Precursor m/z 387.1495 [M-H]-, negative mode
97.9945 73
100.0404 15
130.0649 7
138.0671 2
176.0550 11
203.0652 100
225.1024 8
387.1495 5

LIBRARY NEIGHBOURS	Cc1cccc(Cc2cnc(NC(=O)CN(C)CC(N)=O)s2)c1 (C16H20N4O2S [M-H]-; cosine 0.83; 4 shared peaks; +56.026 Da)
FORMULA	C19H24N4O3S
FRAGMENTS	203.0652 C11H11N2S-; 176.0550 C10H10NS-; 100.0404 C4H6NO2-; 97.9945 C3H2N2S-
GROUPS	amide, tertiary amine, benzene ring, morpholine, thiazole
SMILES	CNC(=O)C1CN(CC(=O)Nc2ncc(Cc3cccc(C)c3)s2)CCO1
NAME	N-methyl-4-[({5-[(3-methylphenyl)methyl]-1,3-thiazol-2-yl}carbamoyl)methyl]morpholine-2-carboxamide
INSTRUMENT	Bruker timsTOF Pro 2
COLLISION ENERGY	40 eV
CCS	202.8
